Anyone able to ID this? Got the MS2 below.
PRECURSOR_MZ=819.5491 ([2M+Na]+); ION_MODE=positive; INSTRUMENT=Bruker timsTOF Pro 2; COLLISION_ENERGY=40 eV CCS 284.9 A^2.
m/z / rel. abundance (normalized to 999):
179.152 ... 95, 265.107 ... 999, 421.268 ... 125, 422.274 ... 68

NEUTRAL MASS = 398.2794
PRECURSOR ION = C44H68N12NaO2+
FRAGMENTS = 421.268 C22H34N6NaO+; 265.107 C13H14N4NaO+; 179.152 C9H20N2Na+
FORMULA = C22H34N6O
RDBE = 9
GROUPS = tertiary amine; urea; pyridine; pyrazole
SMILES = c1c(C(C)(C)C)nn(-c2ccccn2)c1NC(=O)N(CCN(C)C)C1CCCC1
